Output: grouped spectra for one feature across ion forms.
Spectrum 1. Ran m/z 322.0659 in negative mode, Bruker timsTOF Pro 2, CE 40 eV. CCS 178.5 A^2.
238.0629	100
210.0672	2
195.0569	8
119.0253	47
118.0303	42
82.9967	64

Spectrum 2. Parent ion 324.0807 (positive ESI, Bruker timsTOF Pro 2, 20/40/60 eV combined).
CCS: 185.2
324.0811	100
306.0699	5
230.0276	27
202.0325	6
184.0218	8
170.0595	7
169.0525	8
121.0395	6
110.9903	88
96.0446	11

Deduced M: 323.0732 from 322.0659 as [M-H]-, 323.0734 from 324.0807 as [M+H]+.
Assigned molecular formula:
C17H13N3O2S
Main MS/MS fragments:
from the [M-H]- precursor, 238.0629 C13H8N3O2-, 195.0569 C12H7N2O-, 119.0253 C6H3N2O-, 118.0303 C7H4NO-, 82.9967 C4H3S-
Propose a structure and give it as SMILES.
O=C(Nc1cccnc1)c1cccc(NC(=O)c2cccs2)c1
